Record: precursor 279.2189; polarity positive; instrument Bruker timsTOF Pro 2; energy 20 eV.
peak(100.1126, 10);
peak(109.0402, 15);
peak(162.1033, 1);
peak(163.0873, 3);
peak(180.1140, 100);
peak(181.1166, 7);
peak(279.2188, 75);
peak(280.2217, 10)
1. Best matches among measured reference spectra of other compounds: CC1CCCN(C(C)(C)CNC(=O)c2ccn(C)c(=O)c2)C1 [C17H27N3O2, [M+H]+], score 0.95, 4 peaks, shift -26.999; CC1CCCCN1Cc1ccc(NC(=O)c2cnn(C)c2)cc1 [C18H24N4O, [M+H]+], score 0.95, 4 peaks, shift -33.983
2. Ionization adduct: [M+H]+
3. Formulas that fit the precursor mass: C12H27FN4O2 (-0.6 ppm), C15H26N4O (+3.5 ppm), C12H30N4OS (-8.7 ppm), C8H23FN10 (+9.0 ppm); 7 CHNOPSFCl formulas within 10 ppm
4. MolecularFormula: C15H26N4O
5. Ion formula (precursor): C15H27N4O+
6. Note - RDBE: 5
7. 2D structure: C1CC(C)CN(C(C)(C)CNC(=O)c2n[nH]cc2C)C1
